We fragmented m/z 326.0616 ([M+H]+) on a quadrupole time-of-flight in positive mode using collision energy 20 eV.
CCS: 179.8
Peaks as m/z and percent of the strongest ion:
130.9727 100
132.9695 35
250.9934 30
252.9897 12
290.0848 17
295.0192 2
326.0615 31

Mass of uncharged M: 325.0539. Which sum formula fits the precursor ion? C15H17ClNO3S+. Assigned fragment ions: 290.0848 C15H16NO3S+, 250.9934 C12H8ClO2S+, 130.9727 C5H4ClS+. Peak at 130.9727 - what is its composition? C5H4ClS+. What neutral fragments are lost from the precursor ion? ClH (hydrogen chloride) to 290.0848. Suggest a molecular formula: C15H16ClNO3S. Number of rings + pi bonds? 8. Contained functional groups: amide; alcohol; benzene ring; thiophene; aryl chloride. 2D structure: CN(CCO)C(=O)c1ccc(OCc2ccc(Cl)s2)cc1.
